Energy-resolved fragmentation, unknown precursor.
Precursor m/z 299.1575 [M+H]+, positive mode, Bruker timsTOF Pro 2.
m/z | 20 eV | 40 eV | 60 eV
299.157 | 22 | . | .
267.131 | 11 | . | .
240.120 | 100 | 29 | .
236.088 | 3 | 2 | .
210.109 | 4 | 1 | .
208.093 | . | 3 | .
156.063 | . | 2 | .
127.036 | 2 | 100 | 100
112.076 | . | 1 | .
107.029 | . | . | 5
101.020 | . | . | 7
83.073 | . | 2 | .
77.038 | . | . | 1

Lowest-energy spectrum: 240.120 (C13H16F2NO+) on top. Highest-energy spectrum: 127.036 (C7H5F2+) on top.
What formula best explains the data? C15H20F2N2O2
Predicted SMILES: CNC(=O)C1(COC)CCCN1Cc1cc(F)ccc1F
